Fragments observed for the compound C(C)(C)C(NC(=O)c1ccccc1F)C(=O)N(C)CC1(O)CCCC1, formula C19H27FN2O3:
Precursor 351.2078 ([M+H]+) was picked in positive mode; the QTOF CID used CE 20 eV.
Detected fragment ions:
pk 112.1126 96 C7H14N+; pk 123.0245 4 C7H4FO+; pk 130.1235 100 C7H16NO+; pk 194.0978 84 C11H13FNO+; pk 222.0937 37 C12H13FNO2+; pk 333.1959 13 C19H26FN2O2+; pk 351.2048 3
